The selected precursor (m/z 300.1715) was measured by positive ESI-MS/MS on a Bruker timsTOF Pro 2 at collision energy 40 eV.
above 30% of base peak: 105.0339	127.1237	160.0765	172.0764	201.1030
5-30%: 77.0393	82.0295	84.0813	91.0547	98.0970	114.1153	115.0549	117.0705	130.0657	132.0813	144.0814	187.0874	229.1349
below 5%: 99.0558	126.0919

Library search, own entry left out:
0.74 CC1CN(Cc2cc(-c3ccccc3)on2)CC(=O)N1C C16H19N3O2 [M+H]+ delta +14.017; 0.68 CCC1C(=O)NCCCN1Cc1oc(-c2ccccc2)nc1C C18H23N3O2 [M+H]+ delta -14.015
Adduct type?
[M+H]+
Composition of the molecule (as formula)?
C17H21N3O2
Class-specific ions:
77.0393 = phenyl
Propose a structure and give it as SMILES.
CC(C)C1C(=O)NCCN1Cc1cc(-c2ccccc2)on1
Structure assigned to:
4-[(5-phenyl-1,2-oxazol-3-yl)methyl]-3-(propan-2-yl)piperazin-2-one
